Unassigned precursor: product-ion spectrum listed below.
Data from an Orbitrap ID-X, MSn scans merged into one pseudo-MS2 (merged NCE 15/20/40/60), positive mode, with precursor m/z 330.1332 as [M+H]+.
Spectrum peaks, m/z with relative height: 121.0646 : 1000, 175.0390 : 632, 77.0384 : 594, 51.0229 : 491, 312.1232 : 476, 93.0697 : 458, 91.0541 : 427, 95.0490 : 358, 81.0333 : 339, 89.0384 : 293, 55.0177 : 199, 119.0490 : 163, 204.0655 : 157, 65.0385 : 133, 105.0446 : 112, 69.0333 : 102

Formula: C18H19NO5
Smiles: COc1cccc2cc(C(=O)NCC(C)(O)Cc3ccco3)oc12
